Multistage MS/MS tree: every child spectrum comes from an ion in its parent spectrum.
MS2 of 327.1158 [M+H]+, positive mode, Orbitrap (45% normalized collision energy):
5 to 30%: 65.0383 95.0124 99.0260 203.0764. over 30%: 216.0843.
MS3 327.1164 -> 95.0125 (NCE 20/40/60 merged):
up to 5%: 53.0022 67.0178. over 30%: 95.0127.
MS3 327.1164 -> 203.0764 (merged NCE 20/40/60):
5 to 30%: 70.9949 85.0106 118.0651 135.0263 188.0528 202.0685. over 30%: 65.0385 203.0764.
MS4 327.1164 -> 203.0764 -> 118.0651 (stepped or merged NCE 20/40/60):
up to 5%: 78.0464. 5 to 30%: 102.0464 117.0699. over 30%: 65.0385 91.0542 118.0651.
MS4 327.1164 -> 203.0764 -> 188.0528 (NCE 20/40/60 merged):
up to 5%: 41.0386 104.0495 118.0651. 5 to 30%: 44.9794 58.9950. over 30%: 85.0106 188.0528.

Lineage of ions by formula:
C18H19N2O2S+ -(C13H16N2S)-> C5H3O2+
C18H19N2O2S+ -(C6H6NO2)-> C12H13NS+ -(CH3)-> C11H10NS+
formula: C18H18N2O2S
smiles: Cc1cccc(-c2nc(C)c(CCNC(=O)c3ccco3)s2)c1
